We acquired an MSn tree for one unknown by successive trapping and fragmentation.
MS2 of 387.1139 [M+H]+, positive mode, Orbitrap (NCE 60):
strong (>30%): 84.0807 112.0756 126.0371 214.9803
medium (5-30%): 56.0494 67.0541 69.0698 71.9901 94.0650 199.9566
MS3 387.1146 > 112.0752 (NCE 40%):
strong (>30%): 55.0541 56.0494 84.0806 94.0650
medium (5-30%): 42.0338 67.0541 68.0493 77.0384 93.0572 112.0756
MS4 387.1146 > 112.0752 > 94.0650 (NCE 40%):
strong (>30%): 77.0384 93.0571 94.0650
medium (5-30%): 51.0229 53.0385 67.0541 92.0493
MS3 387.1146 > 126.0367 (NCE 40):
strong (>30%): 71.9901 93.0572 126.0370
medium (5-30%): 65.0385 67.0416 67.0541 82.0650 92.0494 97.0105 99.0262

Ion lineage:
C17H24ClN2O4S+ -(C11H14ClNO3S)-> C6H10NO+ -(H2O)-> C6H8N+
C17H24ClN2O4S+ -(C11H16ClNO4)-> C6H8NS+
{"formula": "C17H23ClN2O4S", "smiles": "C1CN(C(=S)Nc2cc(OC)c(Cl)cc2OC)CCC1C(=O)OCC"}
